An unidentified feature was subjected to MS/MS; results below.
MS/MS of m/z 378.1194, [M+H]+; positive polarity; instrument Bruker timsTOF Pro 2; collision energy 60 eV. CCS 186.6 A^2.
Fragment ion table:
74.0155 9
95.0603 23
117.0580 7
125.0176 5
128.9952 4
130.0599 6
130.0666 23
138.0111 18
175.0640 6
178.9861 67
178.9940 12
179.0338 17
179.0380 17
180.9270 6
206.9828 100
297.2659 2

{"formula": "C16H19ClF3N3O2", "smiles": "CN(C)CC(=O)N1CCN(C(=O)c2ccc(C(F)(F)F)cc2Cl)CC1"}
